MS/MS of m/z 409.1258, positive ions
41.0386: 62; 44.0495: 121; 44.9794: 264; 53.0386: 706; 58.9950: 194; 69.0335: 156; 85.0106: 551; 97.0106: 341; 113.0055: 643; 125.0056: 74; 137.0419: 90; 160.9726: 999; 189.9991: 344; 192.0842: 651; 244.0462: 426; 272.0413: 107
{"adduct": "[M+H]+", "neutral_mass": "408.1177", "formula": "C19H24N2O4S2", "precursor_ion": "C19H25N2O4S2+", "smiles": "COc1ccc(NC(=O)C2CCCN(S(=O)(=O)c3ccc(C)s3)C2)cc1C", "instrument": "Orbitrap ID-X, MSn scans merged into one pseudo-MS2", "collision_energy": "merged NCE 20/30/40/60"}
